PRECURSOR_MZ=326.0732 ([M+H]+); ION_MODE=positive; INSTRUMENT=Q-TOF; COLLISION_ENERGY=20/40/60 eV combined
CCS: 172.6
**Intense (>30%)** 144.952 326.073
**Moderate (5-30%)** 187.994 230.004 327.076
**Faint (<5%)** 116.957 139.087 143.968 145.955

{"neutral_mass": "325.0652", "fragments": "230.004 C9H9ClNO2S+; 187.994 C7H7ClNOS+; 144.952 C5H2ClOS+; 139.087 C7H11N2O+; 116.957 C4H2ClS+", "formula": "C14H16ClN3O2S", "rdbe": "8", "smiles": "c1csc(C(=O)N2CCOCC2c2c(C)n[nH]c2C)c1Cl"}
